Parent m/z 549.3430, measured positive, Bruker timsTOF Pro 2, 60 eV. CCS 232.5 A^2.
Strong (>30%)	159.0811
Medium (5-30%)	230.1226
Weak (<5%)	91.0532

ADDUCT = [2M+H]+
NEUTRAL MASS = 274.1681
FORMULA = C16H22N2O2
SMILES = CN(C)C(=O)CN(C)C(=O)c1ccc2c(c1)CCCC2
NAME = N,N-dimethyl-2-[N-methyl-1-(5,6,7,8-tetrahydronaphthalen-2-yl)formamido]acetamide
